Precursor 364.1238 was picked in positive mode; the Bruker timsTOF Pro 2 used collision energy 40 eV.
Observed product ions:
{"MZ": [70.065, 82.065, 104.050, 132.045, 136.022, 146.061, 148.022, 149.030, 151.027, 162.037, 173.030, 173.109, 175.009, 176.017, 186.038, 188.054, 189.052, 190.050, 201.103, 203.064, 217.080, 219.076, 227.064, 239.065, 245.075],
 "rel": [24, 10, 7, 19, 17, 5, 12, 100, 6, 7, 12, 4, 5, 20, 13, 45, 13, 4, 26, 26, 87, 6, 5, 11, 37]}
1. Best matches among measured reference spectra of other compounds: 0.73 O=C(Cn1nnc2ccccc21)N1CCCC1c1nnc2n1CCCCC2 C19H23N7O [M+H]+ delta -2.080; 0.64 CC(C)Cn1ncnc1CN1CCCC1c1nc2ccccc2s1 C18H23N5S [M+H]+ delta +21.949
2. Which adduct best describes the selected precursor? [M+H]+
3. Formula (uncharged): C19H17N5OS
4. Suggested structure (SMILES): O=C(Cn1nnc2ccccc21)N1CCCC1c1nc2ccccc2s1
